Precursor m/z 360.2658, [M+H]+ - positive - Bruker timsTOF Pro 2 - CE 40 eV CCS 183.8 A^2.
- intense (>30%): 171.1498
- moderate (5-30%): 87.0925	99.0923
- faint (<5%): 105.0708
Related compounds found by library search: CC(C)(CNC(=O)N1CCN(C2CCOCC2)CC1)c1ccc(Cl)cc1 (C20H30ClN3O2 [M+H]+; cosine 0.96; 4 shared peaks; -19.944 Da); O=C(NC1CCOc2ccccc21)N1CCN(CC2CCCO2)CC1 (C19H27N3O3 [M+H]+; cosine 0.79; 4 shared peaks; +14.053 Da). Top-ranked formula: C21H33N3O2. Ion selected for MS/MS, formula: C21H34N3O2+. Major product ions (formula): 171.1498 C9H19N2O+, 99.0923 C5H11N2+, 87.0925 C4H11N2+. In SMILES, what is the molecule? Cc1ccccc1C(C)(C)CNC(=O)N1CCN(C2CCOCC2)CC1. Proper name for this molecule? N-[2-methyl-2-(2-methylphenyl)propyl]-4-(oxan-4-yl)piperazine-1-carboxamide.
